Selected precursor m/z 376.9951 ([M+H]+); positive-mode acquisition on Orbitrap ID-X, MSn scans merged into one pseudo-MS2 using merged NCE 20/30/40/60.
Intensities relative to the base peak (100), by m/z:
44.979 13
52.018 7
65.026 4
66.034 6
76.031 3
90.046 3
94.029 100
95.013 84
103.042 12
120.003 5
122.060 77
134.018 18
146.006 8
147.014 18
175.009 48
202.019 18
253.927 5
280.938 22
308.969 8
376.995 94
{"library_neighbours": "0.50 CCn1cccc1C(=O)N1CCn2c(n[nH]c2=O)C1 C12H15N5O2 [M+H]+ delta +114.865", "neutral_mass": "375.9881", "formula": "C16H13BrN2O2S", "smiles": "CCN(C(=O)c1ccco1)c1nc(-c2ccc(Br)cc2)cs1"}
